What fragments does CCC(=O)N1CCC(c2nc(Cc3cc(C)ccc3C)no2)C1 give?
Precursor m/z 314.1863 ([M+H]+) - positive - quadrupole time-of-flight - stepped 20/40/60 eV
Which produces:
77.0395|0.03 C6H5+
91.0550|0.16 C7H7+
98.0608|0.13 C5H8NO+
103.0551|0.04 C8H7+
104.0625|0.04 C8H8+
117.0709|0.06 C9H9+
119.0866|1.00 C9H11+
134.0976|0.03
144.0821|0.03
145.0826|0.08
146.0856|0.18 C9H10N2+
161.1084|0.45 C10H13N2+
173.1084|0.06 C11H13N2+
258.1605|0.51 C15H20N3O+
296.1761|0.03 C18H22N3O+
314.1866|0.61 C18H24N3O2+
Collision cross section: 167.7
